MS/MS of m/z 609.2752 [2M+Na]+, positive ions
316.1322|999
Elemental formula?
C16H20FNO3
What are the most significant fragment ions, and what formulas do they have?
316.1322 C16H20FNNaO3+
MS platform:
Bruker timsTOF Pro 2
Energy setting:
stepped 20/40/60 eV
CCS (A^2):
240.0
